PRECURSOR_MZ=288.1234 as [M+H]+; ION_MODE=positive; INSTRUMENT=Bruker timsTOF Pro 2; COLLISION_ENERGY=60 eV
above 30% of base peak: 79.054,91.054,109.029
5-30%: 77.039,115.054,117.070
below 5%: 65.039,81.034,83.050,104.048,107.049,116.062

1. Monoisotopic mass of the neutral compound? 287.1158
2. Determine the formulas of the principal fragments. 109.029 C6H5O2+, 91.054 C7H7+, 79.054 C6H7+
3. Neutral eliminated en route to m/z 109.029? C10H13NO2
4. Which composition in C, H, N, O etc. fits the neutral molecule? C16H17NO4
5. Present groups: carboxylic acid, amide, benzene ring, furan
6. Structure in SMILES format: CCC(NC(=O)c1ccc(C)o1)(C(=O)O)c1ccccc1
